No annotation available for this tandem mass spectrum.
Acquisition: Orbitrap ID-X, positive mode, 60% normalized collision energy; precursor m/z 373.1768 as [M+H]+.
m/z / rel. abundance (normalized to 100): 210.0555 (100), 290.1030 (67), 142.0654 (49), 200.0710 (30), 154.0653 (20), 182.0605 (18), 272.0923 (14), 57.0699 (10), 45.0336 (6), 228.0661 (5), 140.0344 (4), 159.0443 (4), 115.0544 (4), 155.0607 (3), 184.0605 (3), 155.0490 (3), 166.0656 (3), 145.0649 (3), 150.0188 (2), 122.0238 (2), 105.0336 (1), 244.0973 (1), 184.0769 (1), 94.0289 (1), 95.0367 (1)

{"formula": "C20H24N2O5", "smiles": "CC(C)CC(=O)NCCn1cc(C(=O)O)c(=O)cc1C(O)c1ccccc1"}
